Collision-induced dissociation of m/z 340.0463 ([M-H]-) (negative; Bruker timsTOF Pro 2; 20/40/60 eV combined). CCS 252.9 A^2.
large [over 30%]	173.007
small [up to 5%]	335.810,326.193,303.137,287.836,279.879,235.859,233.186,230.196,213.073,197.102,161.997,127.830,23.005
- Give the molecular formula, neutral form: C15H13F2NO4S
- Please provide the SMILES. N(C(C(=O)O)c1ccccc1F)S(=O)(=O)c1ccc(C)c(F)c1
- Identified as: 2-(3-fluoro-4-methylbenzenesulfonamido)-2-(2-fluorophenyl)acetic acid
